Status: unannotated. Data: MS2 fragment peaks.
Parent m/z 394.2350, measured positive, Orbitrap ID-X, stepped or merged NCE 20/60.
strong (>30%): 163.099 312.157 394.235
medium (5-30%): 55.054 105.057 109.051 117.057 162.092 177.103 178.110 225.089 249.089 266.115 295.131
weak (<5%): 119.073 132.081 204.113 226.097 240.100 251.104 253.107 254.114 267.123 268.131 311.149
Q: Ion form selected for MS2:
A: [M+H]+
Q: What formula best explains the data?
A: C21H27N7O
Q: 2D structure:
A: c1nc2nc(Nc3ccc(N4CCOCC4)cc3)nc(NC3CCCCC3)c2[nH]1
Q: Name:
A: Reversine
